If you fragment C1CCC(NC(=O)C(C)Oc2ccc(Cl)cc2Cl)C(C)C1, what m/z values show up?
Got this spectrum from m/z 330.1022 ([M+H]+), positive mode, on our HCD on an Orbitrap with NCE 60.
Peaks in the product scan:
strong (>30%): 55.054 [C4H7+] 74.060 [C3H8NO+] 188.987 [C8H7Cl2O+]
medium (5-30%): 81.069 [C6H9+] 154.018 97.101 [C7H13+] 125.015 [C7H6Cl+] 44.013 [CH2NO+] 160.992 [C7H7Cl2+] 44.049 [C2H6N+] 69.070 [C5H9+] 57.033 [C3H5O+] 106.065 [C7H8N+] 96.093 [C7H12+] 125.059 [C7H9O2+] 153.010 [C8H6ClO+] 70.065 [C4H8N+] 73.052 [C3H7NO+] 72.044 [C3H6NO+] 55.018 [C3H3O+]
